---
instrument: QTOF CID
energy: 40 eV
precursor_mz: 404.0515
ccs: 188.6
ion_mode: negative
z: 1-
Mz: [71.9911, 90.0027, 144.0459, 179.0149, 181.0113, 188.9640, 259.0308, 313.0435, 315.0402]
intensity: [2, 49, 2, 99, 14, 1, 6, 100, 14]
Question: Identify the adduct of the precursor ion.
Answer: [M-H]-
Question: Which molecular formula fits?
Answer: C15H20ClN3O4S2
Question: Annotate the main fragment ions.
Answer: 313.0435 C13H14ClN2O3S-; 259.0308 C10H12ClN2O2S-; 90.0027 C2H4NOS-
Question: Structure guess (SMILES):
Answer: NC(=O)CSCCC(=O)Nc1ccc(Cl)c(S(=O)(=O)N2CCCC2)c1
